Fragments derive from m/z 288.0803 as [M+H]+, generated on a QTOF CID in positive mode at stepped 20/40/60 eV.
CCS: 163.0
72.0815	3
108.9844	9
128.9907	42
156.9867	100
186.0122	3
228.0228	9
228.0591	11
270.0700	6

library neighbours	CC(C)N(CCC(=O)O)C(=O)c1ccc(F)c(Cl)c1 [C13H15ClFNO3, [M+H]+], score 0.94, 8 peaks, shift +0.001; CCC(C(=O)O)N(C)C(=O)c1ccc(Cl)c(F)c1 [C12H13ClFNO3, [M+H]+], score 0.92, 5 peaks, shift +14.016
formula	C13H15ClFNO3
fragments	228.0591 C11H12ClFNO+, 156.9867 C7H3ClFO+, 128.9907 C6H3ClF+
name	3-[1-(4-chloro-3-fluorophenyl)-N-(propan-2-yl)formamido]propanoic acid
smiles	C(=O)(O)CCN(C(=O)c1ccc(Cl)c(F)c1)C(C)C
